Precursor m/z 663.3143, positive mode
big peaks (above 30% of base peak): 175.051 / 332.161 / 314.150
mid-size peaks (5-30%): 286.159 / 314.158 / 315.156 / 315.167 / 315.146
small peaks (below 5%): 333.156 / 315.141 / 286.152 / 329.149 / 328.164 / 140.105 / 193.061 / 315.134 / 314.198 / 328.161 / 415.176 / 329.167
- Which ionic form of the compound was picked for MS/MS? [2M+H]+
- Formula: C17H21N3O4
- Functional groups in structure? carboxylic acid; amide; benzene ring; imidazole
- Give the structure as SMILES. Cn1c(=O)[nH]c2ccc(C(=O)NCC3(C(=O)O)CCCCC3)cc21
- Instrument: Bruker timsTOF Pro 2
- Collision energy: 20/40/60 eV combined
- CCS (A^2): 254.6
